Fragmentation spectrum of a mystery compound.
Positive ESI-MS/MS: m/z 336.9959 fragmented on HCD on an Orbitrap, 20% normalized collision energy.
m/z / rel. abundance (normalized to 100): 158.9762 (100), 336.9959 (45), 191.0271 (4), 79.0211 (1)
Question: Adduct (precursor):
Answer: [M+H]+
Question: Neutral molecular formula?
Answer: C15H10Cl2N2OS
Question: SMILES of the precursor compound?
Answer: O=c1ccc(-c2cccs2)nn1Cc1ccc(Cl)c(Cl)c1
